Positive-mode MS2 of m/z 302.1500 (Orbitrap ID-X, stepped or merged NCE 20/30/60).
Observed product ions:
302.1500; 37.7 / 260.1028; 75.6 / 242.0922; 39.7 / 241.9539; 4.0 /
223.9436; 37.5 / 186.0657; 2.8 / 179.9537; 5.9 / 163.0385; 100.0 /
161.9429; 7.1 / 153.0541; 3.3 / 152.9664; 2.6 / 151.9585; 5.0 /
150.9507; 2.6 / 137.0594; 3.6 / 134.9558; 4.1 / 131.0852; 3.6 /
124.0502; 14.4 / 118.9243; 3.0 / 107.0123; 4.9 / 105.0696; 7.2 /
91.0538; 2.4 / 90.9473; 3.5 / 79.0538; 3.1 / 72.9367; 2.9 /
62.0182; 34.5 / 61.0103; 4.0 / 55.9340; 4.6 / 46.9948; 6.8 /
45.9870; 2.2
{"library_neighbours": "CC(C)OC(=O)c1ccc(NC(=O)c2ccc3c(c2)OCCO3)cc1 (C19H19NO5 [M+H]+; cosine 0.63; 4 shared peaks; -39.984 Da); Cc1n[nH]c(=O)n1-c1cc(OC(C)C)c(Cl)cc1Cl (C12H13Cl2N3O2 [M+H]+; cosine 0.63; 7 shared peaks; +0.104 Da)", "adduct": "[M+H]+", "neutral_mass": "301.1426", "formula": "C16H19N3O3", "precursor_ion": "C16H20N3O3+", "fragments": "260.1028 C13H14N3O3+, 242.0922 C13H12N3O2+, 163.0385 C9H7O3+, 137.0594 C8H9O2+, 124.0502 C5H6N3O+, 107.0123 C6H3O2+, 105.0696 C8H9+, 79.0538 C6H7+", "smiles": "Cc1cc(NC(=O)c2ccc3c(c2)OCCO3)n(C(C)C)n1"}
